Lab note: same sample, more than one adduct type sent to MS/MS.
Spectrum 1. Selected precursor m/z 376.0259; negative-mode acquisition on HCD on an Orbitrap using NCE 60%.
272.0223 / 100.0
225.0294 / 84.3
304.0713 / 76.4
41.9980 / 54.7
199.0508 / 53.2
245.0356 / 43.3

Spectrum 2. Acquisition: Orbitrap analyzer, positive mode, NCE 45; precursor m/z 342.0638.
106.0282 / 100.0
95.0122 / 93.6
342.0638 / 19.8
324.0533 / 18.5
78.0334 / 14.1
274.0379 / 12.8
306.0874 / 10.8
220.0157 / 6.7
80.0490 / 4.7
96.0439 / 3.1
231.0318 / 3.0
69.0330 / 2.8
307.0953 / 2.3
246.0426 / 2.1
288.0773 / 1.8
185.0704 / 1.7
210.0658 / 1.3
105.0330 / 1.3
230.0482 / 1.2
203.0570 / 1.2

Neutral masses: 341.0565 from 376.0259 as [M+Cl]-; 341.0565 from 342.0638 as [M+H]+.
1. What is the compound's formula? C17H12ClN3O3
2. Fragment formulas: from the [M+H]+ precursor, 324.0533 C17H11ClN3O2+; 274.0379 C13H9ClN3O2+; 106.0282 C6H4NO+; 95.0122 C5H3O2+; 78.0334 C5H4N+
3. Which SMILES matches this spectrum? O=C(Nc1ccc(NC(=O)c2ccco2)c(Cl)c1)c1cccnc1
4. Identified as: N-[3-chloro-4-(2-furoylamino)phenyl]nicotinamide
